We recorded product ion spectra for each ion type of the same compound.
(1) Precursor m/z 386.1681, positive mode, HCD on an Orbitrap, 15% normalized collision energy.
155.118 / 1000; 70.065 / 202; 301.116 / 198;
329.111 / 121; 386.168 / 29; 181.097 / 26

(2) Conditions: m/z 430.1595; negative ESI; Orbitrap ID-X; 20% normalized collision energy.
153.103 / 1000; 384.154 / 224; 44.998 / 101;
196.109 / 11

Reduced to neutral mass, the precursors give 385.1608 from 386.1681 as [M+H]+, 385.1613 from 430.1595 as [M+HCOO]-.
Question: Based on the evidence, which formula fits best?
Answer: C18H22F3N3O3
Question: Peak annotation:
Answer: from the [M+H]+ precursor, 329.111 C15H16F3N2O3+, 301.116 C14H16F3N2O2+, 155.118 C8H15N2O+, 70.065 C4H8N+
Question: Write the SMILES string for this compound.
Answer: FC(F)(F)Oc1ccc(CCNC(=O)N2CCCC2C(=O)NC2CC2)cc1
